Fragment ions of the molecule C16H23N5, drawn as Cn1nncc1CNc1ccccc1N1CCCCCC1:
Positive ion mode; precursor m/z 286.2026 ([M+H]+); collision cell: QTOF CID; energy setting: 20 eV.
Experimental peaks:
| m/z | intensité |
| ---: | ---: |
| 118.066 | 0.10 |
| 119.061 | 0.02 |
| 145.077 | 0.04 |
| 147.092 | 0.06 |
| 159.092 | 0.10 |
| 161.108 | 0.02 |
| 187.124 | 0.59 |
| 190.148 | 1.00 |
| 203.155 | 0.46 |
| 227.154 | 0.05 |
| 258.197 | 0.14 |
| 286.204 | 0.58 |
Ion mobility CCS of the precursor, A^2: 162.9
